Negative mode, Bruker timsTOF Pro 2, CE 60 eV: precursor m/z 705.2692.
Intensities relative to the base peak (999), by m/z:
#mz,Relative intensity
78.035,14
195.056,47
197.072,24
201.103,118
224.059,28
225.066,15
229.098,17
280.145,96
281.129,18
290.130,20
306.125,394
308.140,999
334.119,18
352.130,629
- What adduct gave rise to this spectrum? [2M-H]-
- Neutral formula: C19H19N3O4
- MS2 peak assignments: 352.130 C19H18N3O4-, 308.140 C18H18N3O2-, 306.125 C18H16N3O2-, 280.145 C17H18N3O-, 201.103 C12H13N2O-
- Which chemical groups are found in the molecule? carboxylic acid, amide, benzene ring, pyridine, piperidine
- Structure, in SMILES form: O=C(Nc1cccc(C(=O)N2CCCCC2C(=O)O)c1)c1cccnc1
- What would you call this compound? (2S)-1-[3-(pyridine-3-amido)benzoyl]piperidine-2-carboxylic acid
